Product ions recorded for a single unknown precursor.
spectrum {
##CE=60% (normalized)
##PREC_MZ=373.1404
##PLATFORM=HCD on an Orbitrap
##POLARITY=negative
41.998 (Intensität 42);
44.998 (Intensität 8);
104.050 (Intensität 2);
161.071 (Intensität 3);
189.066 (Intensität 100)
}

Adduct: [M+HCOO]-
Neutral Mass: 328.1423
Precursor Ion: C19H21N2O6-
Fragments: 44.998 CHO2-; 41.998 CNO-
Diagnostic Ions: 41.998 = cyanate
Formula: C18H20N2O4
Rdbe: 10
Groups: amide; alcohol; carbamate; benzene ring
Smiles: O=C(NC(CO)C(=O)NCc1ccccc1)OCc1ccccc1
